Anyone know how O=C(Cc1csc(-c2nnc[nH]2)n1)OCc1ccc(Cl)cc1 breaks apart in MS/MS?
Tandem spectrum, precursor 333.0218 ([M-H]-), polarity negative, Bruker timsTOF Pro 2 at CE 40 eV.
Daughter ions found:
93.020:100 164.016:50 191.003:32[C7H3N4OS-] 333.021:6[C14H10ClN4O2S-] 165.023:5[C6H5N4S-]
Collision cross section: 173.0
